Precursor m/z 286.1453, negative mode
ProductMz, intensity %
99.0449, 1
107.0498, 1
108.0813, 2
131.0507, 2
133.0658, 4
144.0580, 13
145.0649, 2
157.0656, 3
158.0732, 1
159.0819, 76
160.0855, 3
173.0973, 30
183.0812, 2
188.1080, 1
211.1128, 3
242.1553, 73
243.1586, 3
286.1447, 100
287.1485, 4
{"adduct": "[M-H]-", "neutral_mass": "287.1521", "formula": "C17H21NO3", "neutral_losses": "CO2 (carbon dioxide) to 242.1553", "rdbe": "8", "smiles": "Cc1c(CN(C)C(C(=O)O)C2CC2)oc2c(C)cccc12", "instrument": "Bruker timsTOF Pro 2", "collision_energy": "stepped 20/40/60 eV", "ccs": "176.3"}
